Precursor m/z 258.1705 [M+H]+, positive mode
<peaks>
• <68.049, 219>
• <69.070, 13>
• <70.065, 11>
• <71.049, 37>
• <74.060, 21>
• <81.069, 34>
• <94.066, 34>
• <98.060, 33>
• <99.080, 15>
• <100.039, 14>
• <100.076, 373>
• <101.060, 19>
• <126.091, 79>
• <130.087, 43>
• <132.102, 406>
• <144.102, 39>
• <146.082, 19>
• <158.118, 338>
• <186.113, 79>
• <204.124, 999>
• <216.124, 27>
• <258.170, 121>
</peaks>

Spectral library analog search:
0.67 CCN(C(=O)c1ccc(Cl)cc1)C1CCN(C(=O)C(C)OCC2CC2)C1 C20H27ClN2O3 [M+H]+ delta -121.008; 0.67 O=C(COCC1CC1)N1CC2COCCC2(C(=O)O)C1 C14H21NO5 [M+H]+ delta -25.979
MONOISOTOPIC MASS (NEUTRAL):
257.1627
State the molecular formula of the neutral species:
C13H23NO4
What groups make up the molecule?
amide, methoxy, pyrrolidine
Structure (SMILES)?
COC1CN(C(=O)C(C)OCC2CC2)CC1OC
MS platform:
Bruker timsTOF Pro 2
Which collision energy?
stepped 20/40/60 eV
Collision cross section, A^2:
158.5
